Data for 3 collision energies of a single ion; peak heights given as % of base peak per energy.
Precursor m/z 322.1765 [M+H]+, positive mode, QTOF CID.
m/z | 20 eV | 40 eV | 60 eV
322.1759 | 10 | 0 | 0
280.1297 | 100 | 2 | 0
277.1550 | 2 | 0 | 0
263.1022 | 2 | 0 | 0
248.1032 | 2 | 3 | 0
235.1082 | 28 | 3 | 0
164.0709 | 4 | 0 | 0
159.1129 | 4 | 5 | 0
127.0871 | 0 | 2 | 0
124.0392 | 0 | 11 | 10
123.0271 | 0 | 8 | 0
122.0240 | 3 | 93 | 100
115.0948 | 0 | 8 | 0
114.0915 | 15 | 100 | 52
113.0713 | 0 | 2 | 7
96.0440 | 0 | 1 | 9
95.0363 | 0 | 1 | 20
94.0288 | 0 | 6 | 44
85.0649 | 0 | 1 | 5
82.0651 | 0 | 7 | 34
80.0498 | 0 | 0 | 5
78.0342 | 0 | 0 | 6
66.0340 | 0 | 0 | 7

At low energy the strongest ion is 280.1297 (C13H18N3O4+), but at high energy 122.0240 (C6H4NO2+) outgrows it.
Fragmentation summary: 280.1297 C13H18N3O4+; 235.1082 C12H15N2O3+; 124.0392 C6H6NO2+; 122.0240 C6H4NO2+; 114.0915 C6H12NO+; 95.0363 C5H5NO+; 94.0288 C5H4NO+; 82.0651 C5H8N+. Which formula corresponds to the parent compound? C16H23N3O4. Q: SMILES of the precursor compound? COCC1(C(N)=O)CCCN1C(=O)c1ccc(OC(C)C)nc1.
